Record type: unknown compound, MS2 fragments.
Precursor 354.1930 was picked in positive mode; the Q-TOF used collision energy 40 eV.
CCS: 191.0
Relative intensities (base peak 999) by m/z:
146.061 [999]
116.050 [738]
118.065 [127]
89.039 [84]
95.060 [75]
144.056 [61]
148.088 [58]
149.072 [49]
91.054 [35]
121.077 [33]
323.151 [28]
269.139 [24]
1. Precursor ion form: [M+H]+
2. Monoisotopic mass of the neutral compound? 353.1852
3. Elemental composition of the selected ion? C19H24N5O2+
4. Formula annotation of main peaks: 146.061 C9H8NO+; 118.065 C8H8N+; 116.050 C8H6N+; 95.060 C5H7N2+; 89.039 C7H5+
5. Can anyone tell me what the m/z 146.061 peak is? C9H8NO+
6. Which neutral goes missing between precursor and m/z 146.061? C10H16N4O
7. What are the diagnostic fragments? 91.054 = benzyl/tropylium
8. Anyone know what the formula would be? C19H23N5O2
9. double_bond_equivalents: 11
10. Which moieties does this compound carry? amide, methoxy, tertiary amine, nitrile, benzene ring, pyrrolidine, pyrazole
11. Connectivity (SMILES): CNC(=O)C1CN(Cc2cc(C#N)ccc2OC)CC1c1cnn(C)c1
